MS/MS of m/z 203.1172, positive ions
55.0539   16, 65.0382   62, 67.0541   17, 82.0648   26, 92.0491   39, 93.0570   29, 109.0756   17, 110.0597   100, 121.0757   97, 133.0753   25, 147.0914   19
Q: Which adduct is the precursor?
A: [M+H-H2O]+
Q: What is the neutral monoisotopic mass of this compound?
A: 220.1212
Q: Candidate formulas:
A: C7H17ClN6 (+0.8 ppm), C12H16N2O2 (-3.1 ppm)
Q: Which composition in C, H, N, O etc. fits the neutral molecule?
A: C12H16N2O2
Q: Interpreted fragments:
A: 147.0914 C9H11N2+; 133.0753 C8H9N2+; 121.0757 C7H9N2+; 110.0597 C6H8NO+; 93.0570 C6H7N+; 92.0491 C6H6N+; 82.0648 C5H8N+; 65.0382 C5H5+
Q: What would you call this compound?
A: 1-(5-methylpyridin-2-yl)piperidine-4-carboxylic acid
Q: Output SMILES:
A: Cc1ccc(N2CCC(C(=O)O)CC2)nc1
Q: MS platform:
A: Orbitrap ID-X
Q: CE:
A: 60% (normalized)
